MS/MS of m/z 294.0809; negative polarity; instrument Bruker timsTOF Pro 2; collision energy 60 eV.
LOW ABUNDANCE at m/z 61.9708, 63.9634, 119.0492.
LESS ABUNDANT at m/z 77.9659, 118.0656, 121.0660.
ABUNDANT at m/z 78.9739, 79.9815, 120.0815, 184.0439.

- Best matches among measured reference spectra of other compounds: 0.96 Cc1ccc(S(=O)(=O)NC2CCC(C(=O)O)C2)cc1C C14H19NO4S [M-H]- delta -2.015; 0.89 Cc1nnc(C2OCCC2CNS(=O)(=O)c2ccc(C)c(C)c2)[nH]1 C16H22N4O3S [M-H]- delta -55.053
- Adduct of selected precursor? [M-H]-
- What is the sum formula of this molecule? C14H17NO4S
- What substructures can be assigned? carboxylic acid, sulfonamide, benzene ring
- Deduced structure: O=C(O)C1C=CC(NS(=O)(=O)c2ccc(C)c(C)c2)C1
